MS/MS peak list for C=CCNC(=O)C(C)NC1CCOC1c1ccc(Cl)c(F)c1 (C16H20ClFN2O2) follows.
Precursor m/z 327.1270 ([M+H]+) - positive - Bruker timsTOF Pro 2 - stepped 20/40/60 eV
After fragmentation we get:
mass = 129.1030; 133.0460; 134.0535; 143.0068; 146.0536; 156.9871; 169.0226; 170.0181; 198.0491; 199.0346; 212.0645; 224.0644; 242.0747; 297.1168; 309.1173; 327.1277
INTENSITY = 5; 4; 6; 100; 5; 7; 4; 8; 13; 23; 11; 8; 44; 15; 14; 12
ann = C6H13N2O+; C9H6F+; C9H7F+; C7H5ClF+; C10H7F+; C7H3ClFO+; C9H7ClF+; C8H6ClFN+; C10H10ClFN+; C10H9ClFO+; C11H12ClFN+; C12H12ClFN+; C12H14ClFNO+; C15H19ClFN2O+; C16H19ClFN2O+; C16H21ClFN2O2+
